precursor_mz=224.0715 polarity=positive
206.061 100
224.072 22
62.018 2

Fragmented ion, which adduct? [M+H]+
neutral_monoisotopic_mass: 223.0645
Which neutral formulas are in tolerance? C9H12F3NS (-0.1 ppm), C8H15Cl2N3 (-0.4 ppm), C7H9N7S (+0.9 ppm), C11H10FNO3 (-1.1 ppm), C14H9NO2 (+4.0 ppm); 7 CHNOPSFCl formulas within 5 ppm
Predicted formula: C11H10FNO3
MS2 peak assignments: 206.061 C11H9FNO2+
Connectivity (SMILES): O=C(O)c1cc(N2CCCC2=O)ccc1F
Instrument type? Orbitrap ID-X
CE: NCE 20%
